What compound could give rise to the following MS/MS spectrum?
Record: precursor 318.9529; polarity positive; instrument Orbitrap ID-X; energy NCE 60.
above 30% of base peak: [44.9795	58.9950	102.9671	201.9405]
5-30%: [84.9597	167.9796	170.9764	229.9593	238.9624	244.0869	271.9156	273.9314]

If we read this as [M+H]+, the neutral should be 318.9529 - 1.0073 = 317.9456 Da.
The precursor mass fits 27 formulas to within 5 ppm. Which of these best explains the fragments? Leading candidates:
C11H8Cl2N2OS2 +0.4 ppm, 90%
C10H8ClN2O2PS2 +0.9 ppm, 90%
C6H5ClF2N4O3S2 -1.1 ppm, 90%
C7H9ClFN2O3PS2 -2.7 ppm, 73%
Result: C11H8Cl2N2OS2 (+0.4 ppm, RDBE 8). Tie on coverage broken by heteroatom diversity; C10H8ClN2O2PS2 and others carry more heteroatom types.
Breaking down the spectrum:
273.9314 C10H6Cl2NS2+, loss of formamide (or NH3 + CO) (CH3NO)
271.9156 C10H4Cl2NS2+, loss of CH5NO
238.9624 C10H6ClNS2+, loss of CH3ClNO
229.9593 C9H6Cl2NS+, loss of C2H3NOS
58.9950 C2H3S+, loss of C9H6Cl2N2OS
44.9795 CHS+, loss of C10H8Cl2N2OS
Substructure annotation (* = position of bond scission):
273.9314 *CSc1nc(-c2ccc(Cl)cc2Cl)cs1
271.9156 *CSc1nc(-c2ccc(Cl)cc2Cl)cs1
229.9593 *c1nc(-c2ccc(Cl)cc2Cl)cs1
The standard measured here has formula C11H8Cl2N2OS2 and structure O=C(N)CSc1nc(-c2ccc(Cl)cc2Cl)cs1.
Caveat: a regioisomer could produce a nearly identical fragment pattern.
